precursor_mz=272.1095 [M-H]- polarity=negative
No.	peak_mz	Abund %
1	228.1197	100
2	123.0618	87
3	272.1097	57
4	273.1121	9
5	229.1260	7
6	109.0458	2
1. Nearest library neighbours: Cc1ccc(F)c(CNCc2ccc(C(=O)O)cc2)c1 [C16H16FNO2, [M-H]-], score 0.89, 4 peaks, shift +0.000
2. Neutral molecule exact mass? 273.1165
3. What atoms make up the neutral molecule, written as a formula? C16H16FNO2
4. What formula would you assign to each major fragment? 228.1197 C15H15FN-, 123.0618 C8H8F-
5. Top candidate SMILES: Cc1cc(CNCc2ccc(C(=O)O)cc2)ccc1F
6. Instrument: Bruker timsTOF Pro 2
7. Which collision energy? stepped 20/40/60 eV
8. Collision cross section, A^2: 176.4
